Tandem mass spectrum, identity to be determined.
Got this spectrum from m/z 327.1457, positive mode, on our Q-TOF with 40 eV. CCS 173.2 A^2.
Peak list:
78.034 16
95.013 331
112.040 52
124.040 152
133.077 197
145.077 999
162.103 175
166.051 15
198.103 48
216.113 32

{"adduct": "[M+H]+", "formula": "C17H18N4O3", "smiles": "O=C(CCNC(=O)c1ccco1)NCCc1cn2ccccc2n1"}
